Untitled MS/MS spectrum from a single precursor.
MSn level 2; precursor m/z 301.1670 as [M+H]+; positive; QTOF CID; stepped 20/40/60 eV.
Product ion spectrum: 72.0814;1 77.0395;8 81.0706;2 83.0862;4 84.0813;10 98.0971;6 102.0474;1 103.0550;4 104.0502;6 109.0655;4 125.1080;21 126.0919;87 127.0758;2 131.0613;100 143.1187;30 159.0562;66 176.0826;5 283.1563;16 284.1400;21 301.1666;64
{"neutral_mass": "300.1586", "precursor_ion": "C16H21N4O2+", "diagnostic_ions": "84.0813 = tetrahydropyridinium (piperidine type); 77.0395 = phenyl", "formula": "C16H20N4O2", "rdbe": "9", "smiles": "CC1(C)NC(=O)CCC1NC(=O)Cc1ccc2cn[nH]c2c1"}
